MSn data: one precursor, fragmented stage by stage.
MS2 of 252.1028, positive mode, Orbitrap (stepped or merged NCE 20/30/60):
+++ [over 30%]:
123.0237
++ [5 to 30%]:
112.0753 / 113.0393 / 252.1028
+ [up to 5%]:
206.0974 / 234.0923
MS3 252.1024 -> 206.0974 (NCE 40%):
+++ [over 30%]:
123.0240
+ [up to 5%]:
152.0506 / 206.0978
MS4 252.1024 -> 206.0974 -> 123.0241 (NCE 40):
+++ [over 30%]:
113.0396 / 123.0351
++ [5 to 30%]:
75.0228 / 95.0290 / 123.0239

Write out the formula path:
C13H15FNO3+ -(CH2O2)-> C12H13FNO+ -(C5H9N)-> C7H4FO+
{"adduct": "[M+H]+", "formula": "C13H14FNO3", "smiles": "O=C(O)C1CCN(C(=O)c2ccc(F)cc2)CC1"}
